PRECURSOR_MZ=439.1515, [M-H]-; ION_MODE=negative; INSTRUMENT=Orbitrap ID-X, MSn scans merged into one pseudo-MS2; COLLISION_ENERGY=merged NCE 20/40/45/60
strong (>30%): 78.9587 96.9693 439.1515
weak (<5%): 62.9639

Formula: C21H29O8P
Diagnostic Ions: 96.9693 = dihydrogen phosphate, 78.9587 = metaphosphate
Groups: ketone; alcohol; phosphate; steroid-type tetracycle
Smiles: CC12C=CC(=O)C=C1CCC1C2C(O)CC2(C)C1CCC2(O)C(=O)COP(=O)(O)O
Name: Prednisolone phosphate
